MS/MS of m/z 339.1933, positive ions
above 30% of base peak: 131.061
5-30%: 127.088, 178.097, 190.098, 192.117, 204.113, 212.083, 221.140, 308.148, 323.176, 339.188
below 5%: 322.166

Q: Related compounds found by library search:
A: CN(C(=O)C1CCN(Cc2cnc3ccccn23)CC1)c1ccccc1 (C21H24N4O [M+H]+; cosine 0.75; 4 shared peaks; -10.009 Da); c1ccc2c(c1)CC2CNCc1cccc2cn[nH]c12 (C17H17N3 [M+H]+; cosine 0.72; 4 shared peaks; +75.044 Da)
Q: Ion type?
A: [M+H]+
Q: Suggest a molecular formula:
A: C18H22N6O
Q: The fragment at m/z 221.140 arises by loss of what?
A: C7H6N2
Q: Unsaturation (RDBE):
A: 11
Q: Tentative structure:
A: c1ccn2ncc(CNC3CCC(=O)N(C)C3c3ccnn3C)c2c1
Q: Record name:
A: (5R,6R)-1-methyl-6-(1-methyl-1H-pyrazol-5-yl)-5-[({pyrazolo[1,5-a]pyridin-3-yl}methyl)amino]piperidin-2-one
Q: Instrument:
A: Bruker timsTOF Pro 2
Q: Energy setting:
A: 20 eV
Q: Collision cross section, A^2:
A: 197.3
